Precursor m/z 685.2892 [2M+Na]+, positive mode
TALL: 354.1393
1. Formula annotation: C18H19F2N3O
2. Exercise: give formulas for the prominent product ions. 354.1393 C18H19F2N3NaO+
3. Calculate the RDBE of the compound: 10
4. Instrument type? Bruker timsTOF Pro 2
5. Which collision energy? 60 eV
6. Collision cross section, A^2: 244.8
